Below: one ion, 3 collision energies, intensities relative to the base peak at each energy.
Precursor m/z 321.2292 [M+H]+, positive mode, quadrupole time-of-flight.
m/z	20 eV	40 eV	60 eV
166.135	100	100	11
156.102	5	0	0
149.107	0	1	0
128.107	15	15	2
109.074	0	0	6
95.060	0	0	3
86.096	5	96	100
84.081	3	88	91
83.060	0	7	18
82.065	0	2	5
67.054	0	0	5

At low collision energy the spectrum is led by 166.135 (C9H16N3+); at high energy, 86.096 (C5H12N+) takes over.
1. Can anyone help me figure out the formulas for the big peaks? 166.135 C9H16N3+, 128.107 C7H14NO+, 86.096 C5H12N+, 84.081 C5H10N+, 83.060 C4H7N2+
2. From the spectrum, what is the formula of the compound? C17H28N4O2
3. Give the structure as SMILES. CC(=O)NC(CC(C)C)C(=O)N1CCC(c2c[nH]nc2C)CC1
4. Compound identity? N-[(2S)-4-methyl-1-[4-(3-methyl-1H-pyrazol-4-yl)piperidin-1-yl]-1-oxopentan-2-yl]acetamide
